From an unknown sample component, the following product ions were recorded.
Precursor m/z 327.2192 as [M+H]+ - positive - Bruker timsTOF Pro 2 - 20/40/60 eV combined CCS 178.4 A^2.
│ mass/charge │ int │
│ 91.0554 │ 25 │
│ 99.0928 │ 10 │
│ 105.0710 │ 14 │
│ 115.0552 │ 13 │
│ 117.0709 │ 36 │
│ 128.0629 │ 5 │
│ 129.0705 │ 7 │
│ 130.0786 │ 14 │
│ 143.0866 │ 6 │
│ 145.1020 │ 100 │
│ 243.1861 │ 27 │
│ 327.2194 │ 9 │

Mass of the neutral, [M+H]+ basis: 327.2192 - 1.0073 = 326.2119 Da
At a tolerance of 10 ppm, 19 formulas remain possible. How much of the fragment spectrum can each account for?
C16H27FN4O2 +0.4 ppm, 79%
C17H31N2O2P -1.2 ppm, 79%
C19H26N4O +3.9 ppm, 100%
C12H23FN10 +8.6 ppm, 100%
Both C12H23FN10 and C19H26N4O rationalize the MS/MS pattern to the same extent, and the correct formula is C19H26N4O (+3.9 ppm, RDBE 9).
Major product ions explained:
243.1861 C16H23N2+, loss of C3H4N2O
145.1020 C11H13+, loss of C8H14N4O
130.0786 C10H10+, loss of C9H17N4O
117.0709 C9H9+, loss of C10H18N4O
91.0554 C7H7+, loss of C12H20N4O; benzyl/tropylium
Fragment-to-structure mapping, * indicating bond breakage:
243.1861 *C1CN(CC2(C)CC2c2ccccc2)CCN1C
145.1020 *CC1(C)CC1c1ccccc1
130.0786 *C1(C)CC1c1ccccc1
117.0709 *C1(*)CC1c1ccccc1
On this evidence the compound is rac-1-methyl-2-(3-methyl-1,2,4-oxadiazol-5-yl)-4-{[(1R,2S)-1-methyl-2-phenylcyclopropyl]methyl}piperazine (C19H26N4O), SMILES Cc1noc(C2CN(CC3(C)CC3c3ccccc3)CCN2C)n1.
